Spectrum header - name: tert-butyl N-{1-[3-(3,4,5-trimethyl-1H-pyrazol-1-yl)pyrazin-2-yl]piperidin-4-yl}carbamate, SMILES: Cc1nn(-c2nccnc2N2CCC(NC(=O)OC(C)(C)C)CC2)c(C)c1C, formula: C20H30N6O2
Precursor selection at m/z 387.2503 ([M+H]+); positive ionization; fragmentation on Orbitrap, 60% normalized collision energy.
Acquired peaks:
m/z (Th) | int [%] | annotation
:-: | :-: | :-:
216.1245 | 100 | C11H14N5+
270.1715 | 32 | C15H20N5+
160.0870 | 12 | C9H10N3+
148.0868 | 11 | C8H10N3+
175.0981 | 9 | C9H11N4+
57.0698 | 7 | C4H9+
242.1399 | 7 | C13H16N5+
229.1453 | 6 | C13H17N4+
214.1089 | 6 | C11H12N5+
201.1135 | 5 | C11H13N4+
228.1245 | 4 | C12H14N5+
189.1135 | 3 | C10H13N4+
55.0542 | 3 | C4H7+
199.0978 | 2 | C11H11N4+
214.1343 | 2 | 
133.0762 | 2 | C8H9N2+
